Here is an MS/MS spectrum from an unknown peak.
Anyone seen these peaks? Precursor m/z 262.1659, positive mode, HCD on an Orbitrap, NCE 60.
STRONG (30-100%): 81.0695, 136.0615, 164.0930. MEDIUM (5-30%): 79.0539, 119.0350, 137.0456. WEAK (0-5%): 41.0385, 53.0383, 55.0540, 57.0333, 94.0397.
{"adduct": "[M+H]+", "formula": "C13H19N5O", "groups": "alcohol, aniline nitrogen, imidazole, pyrimidine", "name": "(1r,4r)-4-[(9-ethyl-9H-purin-6-yl)amino]cyclohexan-1-ol", "smiles": "CCn1cnc2c(NC3CCC(O)CC3)ncnc21"}
